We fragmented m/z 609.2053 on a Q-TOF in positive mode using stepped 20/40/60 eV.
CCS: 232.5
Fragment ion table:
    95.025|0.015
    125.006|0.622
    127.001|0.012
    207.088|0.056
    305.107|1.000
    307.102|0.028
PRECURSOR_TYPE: [2M+H]+. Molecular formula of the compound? C14H16N4O2S. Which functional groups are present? amide, piperazine, thiophene, pyrazole. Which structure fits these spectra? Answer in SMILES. Cc1ccc(C(=O)N2CCN(C(=O)c3cc[nH]n3)CC2)s1.
